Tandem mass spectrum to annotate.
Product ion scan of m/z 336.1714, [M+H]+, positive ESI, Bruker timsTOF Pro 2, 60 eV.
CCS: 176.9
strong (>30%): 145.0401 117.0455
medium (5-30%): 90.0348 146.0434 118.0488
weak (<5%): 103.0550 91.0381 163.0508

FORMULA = C20H21N3O2
SMILES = c1cccc2nc(C(=O)N3CC(c4ccccc4)OCC3(C)C)cn12
